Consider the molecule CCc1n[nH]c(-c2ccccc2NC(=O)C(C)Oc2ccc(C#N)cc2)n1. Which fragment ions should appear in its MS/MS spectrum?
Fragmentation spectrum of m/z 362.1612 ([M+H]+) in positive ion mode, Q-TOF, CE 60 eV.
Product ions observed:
102.034 (1.00) 91.055 (0.39) 116.050 (0.36) 188.106 (0.35) 118.066 (0.31) 119.056 (0.30) 189.114 (0.23) 155.061 (0.22) 128.050 (0.22) 117.057 (0.20) 130.041 (0.18) 130.066 (0.18) 146.061 (0.18) 143.061 (0.18) 197.083 (0.15) 131.069 (0.15)
